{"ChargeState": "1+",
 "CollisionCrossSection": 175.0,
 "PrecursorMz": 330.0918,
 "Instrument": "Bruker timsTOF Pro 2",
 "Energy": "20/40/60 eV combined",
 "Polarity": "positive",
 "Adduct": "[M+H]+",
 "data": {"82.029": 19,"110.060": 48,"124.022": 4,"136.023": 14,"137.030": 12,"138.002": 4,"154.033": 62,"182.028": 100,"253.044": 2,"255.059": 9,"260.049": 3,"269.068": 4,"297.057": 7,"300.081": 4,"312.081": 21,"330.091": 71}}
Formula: C16H15N3O3S
Smiles: COc1ccccc1-c1noc(-c2cnc(C3CCCO3)s2)n1
